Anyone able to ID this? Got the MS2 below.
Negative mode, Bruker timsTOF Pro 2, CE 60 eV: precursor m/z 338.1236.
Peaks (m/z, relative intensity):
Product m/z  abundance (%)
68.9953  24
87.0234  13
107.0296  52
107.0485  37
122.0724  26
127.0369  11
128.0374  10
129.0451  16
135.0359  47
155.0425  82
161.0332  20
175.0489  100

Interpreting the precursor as [M-H]- gives M = 338.1236 + 1.0073, i.e. 339.1309 Da.
Mass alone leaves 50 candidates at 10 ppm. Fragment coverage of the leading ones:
C15H16F3N5O +0.5 ppm, 100%
C12H17F4N5O2 -2.8 ppm, 96%
C11H23FN5O2PS +4.3 ppm, 100%
Parsimony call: C15H16F3N5O (+0.5 ppm, RDBE 9) beats C11H23FN5O2PS, which covers the fragments equally but needs more heteroatom kinds.
How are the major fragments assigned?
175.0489 C7H6F3N2-, loss of C8H9N3O
161.0332 C6H4F3N2-, loss of C9H11N3O
155.0425 C7H5F2N2-, loss of C8H10FN3O
135.0359 C7H4FN2-, loss of C8H11F2N3O
129.0451 C8H5N2-, loss of C7H10F3N3O
122.0724 C6H8N3-, loss of C9H7F3N2O
68.9953 CF3-, loss of C14H15N5O
Product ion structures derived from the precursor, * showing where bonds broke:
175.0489 *n1nc(C(F)(F)F)c2c1CCC2
122.0724 *Nc1cnc(CC)nc1
68.9953 *C(F)(F)F
Formula C15H16F3N5O - structure CCc1ncc(NC(=O)Cn2nc(C(F)(F)F)c3c2CCC3)cn1.
